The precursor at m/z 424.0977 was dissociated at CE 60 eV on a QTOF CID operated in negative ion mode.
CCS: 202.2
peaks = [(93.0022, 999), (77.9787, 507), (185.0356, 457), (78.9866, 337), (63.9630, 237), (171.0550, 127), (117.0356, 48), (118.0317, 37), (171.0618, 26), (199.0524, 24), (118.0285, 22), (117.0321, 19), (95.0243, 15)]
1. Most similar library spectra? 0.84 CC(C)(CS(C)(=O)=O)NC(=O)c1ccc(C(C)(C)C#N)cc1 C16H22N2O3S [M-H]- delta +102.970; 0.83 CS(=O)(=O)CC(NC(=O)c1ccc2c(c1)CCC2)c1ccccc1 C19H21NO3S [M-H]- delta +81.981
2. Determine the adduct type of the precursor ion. [M-H]-
3. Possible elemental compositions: C21H19N3O5S (+1.0 ppm), C12H29Cl2N5O3S2 (-9.2 ppm), C11H20F5N7OS2 (-9.7 ppm); 224 CHNOPSFCl formulas within 10 ppm
4. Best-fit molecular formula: C21H19N3O5S
5. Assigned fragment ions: 185.0356 C10H5N2O2-; 93.0022 C2H5O2S-; 77.9787 CH2O2S-
6. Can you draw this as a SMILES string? CS(=O)(=O)CC(NC(=O)Cn1cnc2c(oc3ccccc32)c1=O)c1ccccc1
